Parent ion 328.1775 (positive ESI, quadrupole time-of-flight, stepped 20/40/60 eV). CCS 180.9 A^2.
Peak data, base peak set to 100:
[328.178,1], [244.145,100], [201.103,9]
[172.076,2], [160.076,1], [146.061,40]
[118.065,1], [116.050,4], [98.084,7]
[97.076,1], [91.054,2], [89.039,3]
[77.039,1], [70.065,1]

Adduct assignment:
[M+H]+
Top-ranked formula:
C17H21N5O2
Name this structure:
2-methoxy-4-{[4-methyl-3-(3-methyl-1,2,4-oxadiazol-5-yl)piperazin-1-yl]methyl}benzonitrile
Annotation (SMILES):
c1cc(CN2CCN(C)C(c3nc(C)no3)C2)cc(OC)c1C#N
